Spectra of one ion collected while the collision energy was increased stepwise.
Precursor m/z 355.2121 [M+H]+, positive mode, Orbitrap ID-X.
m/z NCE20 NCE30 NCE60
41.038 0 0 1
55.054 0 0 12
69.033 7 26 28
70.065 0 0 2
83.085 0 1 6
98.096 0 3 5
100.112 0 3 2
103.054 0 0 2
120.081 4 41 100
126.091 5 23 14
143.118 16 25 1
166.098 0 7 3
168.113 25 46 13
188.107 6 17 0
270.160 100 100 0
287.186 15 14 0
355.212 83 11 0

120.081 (C8H10N+) becomes the base peak at high energy, while 270.160 (C16H20N3O+) holds that role at low energy.
FRAGMENTS: 287.186 C16H23N4O+, 270.160 C16H20N3O+, 188.107 C12H14NO+, 168.113 C8H14N3O+, 120.081 C8H10N+, 69.033 C4H5O+, 55.054 C4H7+
FORMULA: C20H26N4O2
SMILES: O=C(NC(Cc1ccccc1)c1nnc(N2CCCCCC2)o1)C1CC1
